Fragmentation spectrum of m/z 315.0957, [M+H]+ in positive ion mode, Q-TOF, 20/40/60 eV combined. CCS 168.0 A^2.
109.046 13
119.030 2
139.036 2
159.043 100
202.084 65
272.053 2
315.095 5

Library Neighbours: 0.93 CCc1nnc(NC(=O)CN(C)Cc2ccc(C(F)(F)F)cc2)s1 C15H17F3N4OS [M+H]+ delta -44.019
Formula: C14H13F3N2O3
Fragments: 202.084 C10H11F3N+; 159.043 C8H6F3+
Rdbe: 8
Smiles: CN(Cc1cccc(C(F)(F)F)c1)Cc1nc(C(=O)O)co1
